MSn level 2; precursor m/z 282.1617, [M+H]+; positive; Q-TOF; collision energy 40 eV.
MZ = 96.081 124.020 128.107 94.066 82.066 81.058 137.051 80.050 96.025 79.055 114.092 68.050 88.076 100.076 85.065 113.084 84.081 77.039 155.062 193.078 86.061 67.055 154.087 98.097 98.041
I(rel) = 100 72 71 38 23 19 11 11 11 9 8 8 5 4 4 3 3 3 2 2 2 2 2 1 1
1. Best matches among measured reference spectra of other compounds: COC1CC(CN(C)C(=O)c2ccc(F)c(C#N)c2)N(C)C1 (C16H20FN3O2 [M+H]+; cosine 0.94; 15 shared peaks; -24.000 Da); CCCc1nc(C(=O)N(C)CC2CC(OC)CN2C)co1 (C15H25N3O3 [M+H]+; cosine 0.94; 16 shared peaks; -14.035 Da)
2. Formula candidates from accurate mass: C7H20FN9S (-0.8 ppm), C16H24ClNO (-0.8 ppm), C14H20FN3O2 (+1.7 ppm), C13H25ClFNO2 (-4.8 ppm), C9H23N5O3S (+8.0 ppm); 12 CHNOPSFCl formulas within 10 ppm
3. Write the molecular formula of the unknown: C14H20FN3O2
4. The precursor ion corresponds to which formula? C14H21FN3O2+
5. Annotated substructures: amide, methoxy, tertiary amine, pyridine, pyrrolidine, aryl fluoride
6. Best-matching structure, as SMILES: c1cc(C(=O)N(C)CC2CC(OC)CN2C)c(F)cn1
